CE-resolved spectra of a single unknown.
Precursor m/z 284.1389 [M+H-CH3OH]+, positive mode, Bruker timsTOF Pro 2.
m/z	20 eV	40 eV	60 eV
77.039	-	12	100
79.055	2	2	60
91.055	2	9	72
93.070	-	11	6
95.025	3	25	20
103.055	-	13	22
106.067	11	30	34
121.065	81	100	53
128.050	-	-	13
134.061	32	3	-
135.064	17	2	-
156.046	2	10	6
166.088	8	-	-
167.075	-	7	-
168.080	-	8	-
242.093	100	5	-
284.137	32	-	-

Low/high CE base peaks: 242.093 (C13H12N3O2+) / 77.039 (C6H5+).
Best-fit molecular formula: C17H21N3O3. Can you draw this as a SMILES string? CCc1cccc(C(=O)OC)c1NC(=O)c1ccnn1C(C)C.
